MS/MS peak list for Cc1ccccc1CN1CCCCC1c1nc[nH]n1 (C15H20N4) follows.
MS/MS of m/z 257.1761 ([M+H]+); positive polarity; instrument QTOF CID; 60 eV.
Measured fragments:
Peak	mz	norm. int.	ion
1	77.0392	66	C6H5+
2	79.0548	40	C6H7+
3	84.0816	2	C5H10N+
4	103.0546	35	C8H7+
5	105.0703	100	C8H9+
6	123.0671	2	C5H7N4+
